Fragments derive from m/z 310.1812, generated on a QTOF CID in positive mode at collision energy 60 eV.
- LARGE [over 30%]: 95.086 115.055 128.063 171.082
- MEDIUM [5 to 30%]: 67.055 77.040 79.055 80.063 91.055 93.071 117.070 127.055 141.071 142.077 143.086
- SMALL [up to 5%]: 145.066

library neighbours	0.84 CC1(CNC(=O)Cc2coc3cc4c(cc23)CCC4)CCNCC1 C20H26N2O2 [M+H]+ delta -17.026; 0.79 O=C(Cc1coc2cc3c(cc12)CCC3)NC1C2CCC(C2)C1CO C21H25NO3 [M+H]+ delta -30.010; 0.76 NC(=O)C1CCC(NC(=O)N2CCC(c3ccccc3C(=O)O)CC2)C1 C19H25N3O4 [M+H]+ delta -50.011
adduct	[M+H]+
neutral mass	309.1729
formula	C20H23NO2
rdbe	10
smiles	C1(C(NC(=O)Cc2coc3cc4c(cc23)CCC4)C2CC2)CC1
